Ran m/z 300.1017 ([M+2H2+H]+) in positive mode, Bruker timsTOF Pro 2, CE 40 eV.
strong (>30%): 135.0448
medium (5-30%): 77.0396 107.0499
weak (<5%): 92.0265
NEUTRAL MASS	295.0627
PRECURSOR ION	C12H18N3O4S+
DIAGNOSTIC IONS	77.0396 = phenyl
FORMULA	C12H13N3O4S
GROUPS	carboxylic acid, aniline nitrogen, sulfonamide, benzene ring, pyrazole
SMILES	Cc1cc(NS(=O)(=O)c2cnn(C)c2)ccc1C(=O)O
